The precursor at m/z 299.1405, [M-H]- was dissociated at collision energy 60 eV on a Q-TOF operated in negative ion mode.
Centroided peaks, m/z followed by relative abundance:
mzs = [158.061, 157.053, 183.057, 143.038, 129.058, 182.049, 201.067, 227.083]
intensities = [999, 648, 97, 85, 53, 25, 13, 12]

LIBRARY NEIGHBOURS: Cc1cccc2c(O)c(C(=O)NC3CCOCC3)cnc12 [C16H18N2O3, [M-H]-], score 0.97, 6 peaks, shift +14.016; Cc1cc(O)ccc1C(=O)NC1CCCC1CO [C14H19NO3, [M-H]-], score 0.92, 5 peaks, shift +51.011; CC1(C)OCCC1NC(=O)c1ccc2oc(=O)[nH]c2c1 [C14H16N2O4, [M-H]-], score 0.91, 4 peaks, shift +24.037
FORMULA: C17H20N2O3
PRECURSOR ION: C17H19N2O3-
FRAGMENTS: 183.057 C11H7N2O-; 158.061 C10H8NO-; 157.053 C10H7NO-; 143.038 C9H5NO-; 129.058 C9H7N-
SMILES: Cc1cccc2c(O)c(C(=O)NC3CCCOCC3)cnc12
